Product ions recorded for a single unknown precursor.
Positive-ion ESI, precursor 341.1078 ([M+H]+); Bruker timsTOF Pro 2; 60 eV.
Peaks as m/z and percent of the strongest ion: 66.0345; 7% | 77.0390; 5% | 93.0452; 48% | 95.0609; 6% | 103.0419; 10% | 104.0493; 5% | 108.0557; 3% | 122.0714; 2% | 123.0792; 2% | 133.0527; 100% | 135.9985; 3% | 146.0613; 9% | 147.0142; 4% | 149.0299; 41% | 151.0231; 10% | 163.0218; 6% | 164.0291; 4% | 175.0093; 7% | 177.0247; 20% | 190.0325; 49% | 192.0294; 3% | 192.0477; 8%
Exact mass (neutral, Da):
340.0994
Best-matching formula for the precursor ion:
C17H17N4O2S+
Key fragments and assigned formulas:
192.0477 C10H10NOS+; 190.0325 C10H8NOS+; 149.0299 C8H7NS+; 95.0609 C5H7N2+; 93.0452 C5H5N2+
Give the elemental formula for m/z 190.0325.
C10H8NOS+
The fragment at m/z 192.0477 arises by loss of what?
C7H7N3O
Peaks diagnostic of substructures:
77.0390 = phenyl
Provide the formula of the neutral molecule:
C17H16N4O2S
Calc. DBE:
12
Which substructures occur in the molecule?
amide, methoxy, benzene ring, thiazole
Predicted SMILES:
COc1ccc(-c2ncc(C(=O)N(C)Cc3cnccn3)s2)cc1
